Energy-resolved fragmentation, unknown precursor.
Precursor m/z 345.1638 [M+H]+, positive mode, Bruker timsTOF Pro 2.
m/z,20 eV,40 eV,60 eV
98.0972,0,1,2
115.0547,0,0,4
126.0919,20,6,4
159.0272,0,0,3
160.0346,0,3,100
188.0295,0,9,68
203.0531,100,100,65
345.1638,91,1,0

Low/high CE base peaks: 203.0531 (C12H11OS+) / 160.0346 (C10H8S+).
1. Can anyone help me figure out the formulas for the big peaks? 203.0531 C12H11OS+, 188.0295 C11H8OS+, 160.0346 C10H8S+, 126.0919 C7H12NO+
2. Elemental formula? C19H24N2O2S
3. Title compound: N-{[5-(4-methoxyphenyl)thiophen-2-yl]methyl}-1-methylpiperidine-4-carboxamide
4. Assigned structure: COc1ccc(-c2ccc(CNC(=O)C3CCN(C)CC3)s2)cc1
